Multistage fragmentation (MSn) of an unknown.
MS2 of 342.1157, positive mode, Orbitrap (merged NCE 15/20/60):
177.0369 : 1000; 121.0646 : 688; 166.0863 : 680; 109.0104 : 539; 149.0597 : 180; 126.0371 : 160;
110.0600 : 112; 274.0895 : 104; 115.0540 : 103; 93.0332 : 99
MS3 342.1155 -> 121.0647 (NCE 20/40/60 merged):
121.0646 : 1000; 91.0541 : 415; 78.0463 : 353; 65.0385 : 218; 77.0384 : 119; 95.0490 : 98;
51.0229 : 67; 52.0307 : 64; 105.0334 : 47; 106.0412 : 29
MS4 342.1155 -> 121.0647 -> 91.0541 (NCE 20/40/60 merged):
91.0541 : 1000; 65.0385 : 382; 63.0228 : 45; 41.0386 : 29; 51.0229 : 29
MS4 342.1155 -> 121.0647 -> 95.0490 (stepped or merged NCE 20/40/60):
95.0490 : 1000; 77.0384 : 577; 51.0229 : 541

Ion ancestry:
C19H20NO3S+ -(C11H11NO2S)-> C8H9O+ -(CH2O)-> C7H7+
C19H20NO3S+ -(C11H11NO2S)-> C8H9O+ -(C2H2)-> C6H7O+
{"adduct": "[M+H]+", "formula": "C19H19NO3S", "smiles": "COc1cccc(CC(=O)NCC(c2ccco2)c2cccs2)c1", "name": "N-[2-(furan-2-yl)-2-(thiophen-2-yl)ethyl]-2-(3-methoxyphenyl)acetamide"}
